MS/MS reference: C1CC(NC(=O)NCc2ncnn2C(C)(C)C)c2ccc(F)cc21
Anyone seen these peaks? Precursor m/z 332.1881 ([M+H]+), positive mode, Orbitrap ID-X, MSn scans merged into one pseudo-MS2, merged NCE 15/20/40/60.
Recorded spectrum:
strong (>30%): 70.0399 99.0664 100.0504 135.0603 142.0724 155.1291
medium (5-30%): 55.0290 198.1351
